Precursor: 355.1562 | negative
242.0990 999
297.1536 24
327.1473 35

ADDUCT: [M-H]-
FORMULA: C22H20N4O
SMILES: c1ccccc1-c1cc(C(=O)N(Cc2ccc(C#N)cc2)C(C)C)cnn1
NAME: N-[(4-cyanophenyl)methyl]-6-phenyl-N-(propan-2-yl)pyridazine-4-carboxamide
INSTRUMENT: Bruker timsTOF Pro 2
COLLISION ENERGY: 20 eV
CCS: 198.1
